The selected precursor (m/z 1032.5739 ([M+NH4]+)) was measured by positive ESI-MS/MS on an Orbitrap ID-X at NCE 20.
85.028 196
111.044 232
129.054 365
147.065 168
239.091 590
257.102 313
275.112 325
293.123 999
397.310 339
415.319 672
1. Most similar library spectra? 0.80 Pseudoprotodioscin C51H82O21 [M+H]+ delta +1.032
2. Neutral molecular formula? C51H82O20
3. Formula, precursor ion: C51H86NO20+
4. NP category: Terpenoids; Steroids; Spirostane steroids
5. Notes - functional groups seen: alcohol; glycoside; steroid-type tetracycle
6. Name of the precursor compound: Formosanin C
7. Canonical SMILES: C1(C)OC(OC2C(C)OC(OC3C(CO)OC(OC4CCC5(C)C(=CCC6C5CCC5(C)C6CC6OC7(CCC(C)CO7)C(C)C65)C4)C(OC4OC(C)C(O)C(O)C4O)C3O)C(O)C2O)C(O)C(O)C1O
8. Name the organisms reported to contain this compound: Paris polyphylla, Trachycarpus wagnerianus, Trachycarpus fortunei, among others
